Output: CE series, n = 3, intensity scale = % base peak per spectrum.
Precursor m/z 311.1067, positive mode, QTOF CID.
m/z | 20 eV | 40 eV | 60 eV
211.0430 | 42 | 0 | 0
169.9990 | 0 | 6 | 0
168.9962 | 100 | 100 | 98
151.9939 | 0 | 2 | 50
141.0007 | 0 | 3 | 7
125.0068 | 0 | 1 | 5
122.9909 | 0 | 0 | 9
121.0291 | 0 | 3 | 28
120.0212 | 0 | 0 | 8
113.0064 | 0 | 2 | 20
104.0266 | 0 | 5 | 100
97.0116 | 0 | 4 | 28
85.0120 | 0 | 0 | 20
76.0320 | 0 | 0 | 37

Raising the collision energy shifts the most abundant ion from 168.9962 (C7H5O3S+) to 104.0266 (C7H4O+).
ADDUCT	[M+H]+
FRAGMENTS	211.0430 C10H11O3S+, 168.9962 C7H5O3S+, 151.9939 C7H4O2S+, 113.0064 C5H5OS+, 104.0266 C7H4O+, 97.0116 C5H5S+, 76.0320 C6H4+
FORMULA	C14H18N2O4S
SMILES	CC(C)S(=O)(=O)c1ccccc1C(=O)N1CC(=O)N(C)C1
